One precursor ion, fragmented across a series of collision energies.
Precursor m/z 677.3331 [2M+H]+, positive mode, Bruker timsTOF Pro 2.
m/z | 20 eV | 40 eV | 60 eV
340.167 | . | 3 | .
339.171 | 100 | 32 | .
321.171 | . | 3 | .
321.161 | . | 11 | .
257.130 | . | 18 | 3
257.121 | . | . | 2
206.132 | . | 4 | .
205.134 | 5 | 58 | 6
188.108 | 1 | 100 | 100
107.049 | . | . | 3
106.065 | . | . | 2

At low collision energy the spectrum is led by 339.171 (C20H23N2O3+); at high energy, 188.108 (C12H14NO+) takes over.
Q: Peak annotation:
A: 339.171 C20H23N2O3+, 321.161 C20H21N2O2+, 257.130 C15H17N2O2+, 205.134 C12H17N2O+, 188.108 C12H14NO+
Q: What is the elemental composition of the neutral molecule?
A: C20H22N2O3
Q: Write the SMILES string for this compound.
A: c1(NC(=O)C2CCC2)cccc(CNC(=O)Cc2ccccc2O)c1
